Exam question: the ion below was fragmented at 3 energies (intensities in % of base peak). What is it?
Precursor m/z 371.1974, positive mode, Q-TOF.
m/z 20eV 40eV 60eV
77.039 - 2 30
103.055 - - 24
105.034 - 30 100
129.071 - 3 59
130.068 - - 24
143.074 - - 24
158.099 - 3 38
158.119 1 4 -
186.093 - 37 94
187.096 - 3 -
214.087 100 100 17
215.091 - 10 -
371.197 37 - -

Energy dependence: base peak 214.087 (C13H12NO2+) at low CE -> 105.034 (C7H5O+) at high CE.
{"adduct": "[M+H]+", "fragments": "214.087 C13H12NO2+, 186.093 C12H12NO+, 158.099 C11H12N+, 143.074 C10H9N+, 130.068 C9H8N+, 105.034 C7H5O+, 77.039 C6H5+", "formula": "C21H26N2O4", "smiles": "O=C(O)CCC1CCCN(C(=O)CCCc2ncc(-c3ccccc3)o2)C1"}
